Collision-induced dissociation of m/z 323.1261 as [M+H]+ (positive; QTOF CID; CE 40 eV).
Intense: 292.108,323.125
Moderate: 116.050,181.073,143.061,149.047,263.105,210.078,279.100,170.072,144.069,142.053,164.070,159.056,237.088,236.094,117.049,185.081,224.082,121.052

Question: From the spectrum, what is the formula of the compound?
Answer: C16H14N6O2
Question: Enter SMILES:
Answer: COCc1cc(Oc2ccc(-n3cccn3)cc2)n2ncnc2n1
